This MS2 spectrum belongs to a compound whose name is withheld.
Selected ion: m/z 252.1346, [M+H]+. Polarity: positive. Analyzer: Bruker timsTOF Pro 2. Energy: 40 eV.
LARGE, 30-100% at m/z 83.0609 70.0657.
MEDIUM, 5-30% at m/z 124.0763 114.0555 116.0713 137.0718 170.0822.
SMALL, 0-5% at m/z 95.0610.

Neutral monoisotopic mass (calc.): 251.1270. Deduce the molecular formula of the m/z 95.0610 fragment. C5H7N2+. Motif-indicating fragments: 70.0657 = pyrrolinium (proline/pyrrolidine immonium). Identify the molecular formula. C12H17N3O3. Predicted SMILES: c1nn(CCC(=O)N2CCCC2C(=O)O)cc1C. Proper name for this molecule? 1-[3-(4-methyl-1H-pyrazol-1-yl)propanoyl]pyrrolidine-2-carboxylic acid.
